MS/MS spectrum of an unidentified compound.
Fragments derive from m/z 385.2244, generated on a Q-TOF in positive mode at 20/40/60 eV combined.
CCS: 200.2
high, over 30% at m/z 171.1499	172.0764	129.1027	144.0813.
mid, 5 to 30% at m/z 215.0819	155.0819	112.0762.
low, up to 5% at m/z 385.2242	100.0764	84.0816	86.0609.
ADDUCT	[M+H]+
FORMULA	C21H28N4O3
SMILES	CC1CC(N2CCOCC2)CN1C(=O)NCc1cc2ccccc2n(C)c1=O
